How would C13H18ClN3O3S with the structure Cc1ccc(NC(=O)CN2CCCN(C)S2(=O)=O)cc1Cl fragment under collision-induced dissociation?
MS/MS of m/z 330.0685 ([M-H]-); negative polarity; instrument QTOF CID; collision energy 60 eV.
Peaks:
high (over 30%): 149.0389 [C4H9N2O2S-]
mid (5 to 30%): 63.9626 [O2S-], 64.9706 [HO2S-], 93.9973 [CH4NO2S-], 121.0075 [C2H5N2O2S-], 140.0272 [C7H7ClN-]
low (up to 5%): 91.9804 [CH2NO2S-]
